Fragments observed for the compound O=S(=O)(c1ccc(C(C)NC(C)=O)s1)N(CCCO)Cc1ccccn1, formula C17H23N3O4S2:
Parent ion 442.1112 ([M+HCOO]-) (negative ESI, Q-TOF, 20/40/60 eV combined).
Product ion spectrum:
Abundant (> 30 %) at m/z 168.049 [C8H10NOS-]	232.011 [C8H10NO3S2-].
Less abundant (5–30 %) at m/z 109.012 [C6H5S-]	396.106 [C17H22N3O4S2-].
Low abundance (≤ 5 %) at m/z 82.996 [C4H3S-]	229.066.
Ion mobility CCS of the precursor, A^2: 193.8
